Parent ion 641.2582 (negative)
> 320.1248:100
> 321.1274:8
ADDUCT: [2M-H]-
NEUTRAL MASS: 321.1325
FORMULA: C15H19N3O5
PRECURSOR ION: C30H37N6O10-
RDBE: 8
INSTRUMENT: Bruker timsTOF Pro 2
COLLISION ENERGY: 20 eV
CCS: 250.6
